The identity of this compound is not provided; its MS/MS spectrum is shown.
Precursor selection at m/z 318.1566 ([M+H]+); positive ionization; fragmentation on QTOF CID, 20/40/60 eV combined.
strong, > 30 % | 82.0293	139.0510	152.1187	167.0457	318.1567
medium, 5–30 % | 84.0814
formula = C15H19N5O3
smiles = Cn1c(=O)ccn(CC(=O)N2CCCC(n3cccn3)C2)c1=O
